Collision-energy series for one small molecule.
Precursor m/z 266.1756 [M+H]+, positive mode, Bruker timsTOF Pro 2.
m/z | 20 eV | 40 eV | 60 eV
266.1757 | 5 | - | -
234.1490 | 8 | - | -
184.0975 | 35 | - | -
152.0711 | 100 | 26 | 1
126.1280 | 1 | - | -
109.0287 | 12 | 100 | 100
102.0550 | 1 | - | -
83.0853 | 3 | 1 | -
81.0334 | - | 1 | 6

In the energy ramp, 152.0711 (C8H10NO2+) starts as the base peak and 109.0287 (C6H5O2+) ends as it.
Fragments: 184.0975 C9H14NO3+, 152.0711 C8H10NO2+, 109.0287 C6H5O2+
Formula: C15H23NO3
Smiles: COCCN(C(=O)c1occc1C)C1CCC(C)C1
Name: N-(2-methoxyethyl)-3-methyl-N-(3-methylcyclopentyl)furan-2-carboxamide
